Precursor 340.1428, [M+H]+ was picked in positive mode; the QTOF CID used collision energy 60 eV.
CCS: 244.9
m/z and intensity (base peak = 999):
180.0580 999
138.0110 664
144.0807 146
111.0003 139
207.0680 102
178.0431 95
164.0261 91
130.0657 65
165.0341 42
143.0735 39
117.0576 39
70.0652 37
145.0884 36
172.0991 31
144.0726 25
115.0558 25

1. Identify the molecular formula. C16H22ClN3O3
2. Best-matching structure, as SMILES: CCC(CO)NC(=O)NC1CCCN(c2ccccc2Cl)C1=O
